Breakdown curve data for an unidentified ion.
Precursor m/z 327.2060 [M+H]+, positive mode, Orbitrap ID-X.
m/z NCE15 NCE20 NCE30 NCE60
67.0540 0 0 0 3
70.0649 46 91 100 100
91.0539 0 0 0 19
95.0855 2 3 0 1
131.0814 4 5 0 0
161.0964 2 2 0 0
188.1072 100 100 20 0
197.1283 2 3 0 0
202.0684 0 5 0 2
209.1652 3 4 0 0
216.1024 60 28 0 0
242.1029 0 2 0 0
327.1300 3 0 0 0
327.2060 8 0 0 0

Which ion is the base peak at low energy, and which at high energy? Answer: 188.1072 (C12H14NO+) and 70.0649 (C4H8N+), respectively.
1. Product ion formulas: 216.1024 C13H14NO2+, 188.1072 C12H14NO+, 91.0539 C7H7+, 70.0649 C4H8N+
2. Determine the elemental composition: C20H26N2O2
3. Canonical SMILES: O=C(NCC1(C2CC2)CC1)C1CCCN1C(=O)Cc1ccccc1
